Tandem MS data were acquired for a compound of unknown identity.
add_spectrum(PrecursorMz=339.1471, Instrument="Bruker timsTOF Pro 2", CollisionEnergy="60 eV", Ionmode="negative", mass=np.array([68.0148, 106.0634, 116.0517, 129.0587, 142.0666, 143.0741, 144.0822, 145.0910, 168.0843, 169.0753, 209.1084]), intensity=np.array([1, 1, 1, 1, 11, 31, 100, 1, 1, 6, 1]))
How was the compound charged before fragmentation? [M-H]-. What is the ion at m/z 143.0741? C10H9N-. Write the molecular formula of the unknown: C18H20N4O3. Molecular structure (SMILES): Cc1nnc(C2CN(C(=O)c3cc4c(C)c(C)ccc4[nH]3)CCO2)o1.
